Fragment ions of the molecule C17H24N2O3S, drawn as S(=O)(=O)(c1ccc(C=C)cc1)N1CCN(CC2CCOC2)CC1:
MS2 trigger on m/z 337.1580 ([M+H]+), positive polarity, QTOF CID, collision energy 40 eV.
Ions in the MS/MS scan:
DOMINANT, over 30%: 99.092 [C5H11N2+]
INTERMEDIATE, 5 to 30%: 265.101 [C13H17N2O2S+], 97.077 [C5H9N2+]
MINOR, up to 5%: 337.159 [C17H25N2O3S+], 169.135 [C9H17N2O+], 128.108 [C7H14NO+], 103.055 [C8H7+], 84.068 [C4H8N2+]
Collision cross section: 180.2
